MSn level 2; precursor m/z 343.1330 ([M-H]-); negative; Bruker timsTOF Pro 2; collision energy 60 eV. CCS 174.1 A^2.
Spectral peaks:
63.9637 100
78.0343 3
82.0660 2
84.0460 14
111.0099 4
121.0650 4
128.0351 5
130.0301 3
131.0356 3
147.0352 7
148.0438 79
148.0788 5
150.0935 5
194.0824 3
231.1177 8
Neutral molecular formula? C15H24N2O5S
Can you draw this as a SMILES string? C1CCCC1NS(=O)(=O)C1CCCN(C(=O)C2CC2C(=O)O)C1
